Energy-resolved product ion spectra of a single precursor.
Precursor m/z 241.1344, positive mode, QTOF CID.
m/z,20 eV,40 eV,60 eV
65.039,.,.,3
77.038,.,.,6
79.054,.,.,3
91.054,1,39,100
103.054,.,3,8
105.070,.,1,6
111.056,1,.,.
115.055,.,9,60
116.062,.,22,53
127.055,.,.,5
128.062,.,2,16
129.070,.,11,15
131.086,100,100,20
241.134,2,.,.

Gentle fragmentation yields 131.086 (C10H11+) as the main ion, while stronger fragmentation makes 91.054 (C7H7+) the main ion.
{"adduct": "[M+H]+", "fragments": "131.086 C10H11+, 129.070 C10H9+, 116.062 C9H8+, 115.055 C9H7+, 91.054 C7H7+", "formula": "C15H16N2O", "smiles": "Cc1ccc(=O)n(Cc2ccc3c(c2)CCC3)n1"}
